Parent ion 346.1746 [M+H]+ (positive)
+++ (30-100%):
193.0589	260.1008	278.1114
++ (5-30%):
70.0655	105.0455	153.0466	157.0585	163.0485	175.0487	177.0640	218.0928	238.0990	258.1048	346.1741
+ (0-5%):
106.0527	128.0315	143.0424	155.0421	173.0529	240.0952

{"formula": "C16H22F3N3O2", "precursor_ion": "C16H23F3N3O2+", "fragments": "278.1114 C11H15F3N3O2+; 260.1008 C11H13F3N3O+; 238.0990 C11H13FN3O2+; 218.0928 C11H12N3O2+; 193.0589 C7H8F3N2O+; 177.0640 C7H8F3N2+; 175.0487 C7H6F3N2+; 163.0485 C6H6F3N2+", "smiles": "O=C(Cn1cc(CCO)c(C(F)(F)F)n1)N(C1CCCC1)C1CC1", "instrument": "Bruker timsTOF Pro 2", "collision_energy": "stepped 20/40/60 eV", "ccs": "181.8"}
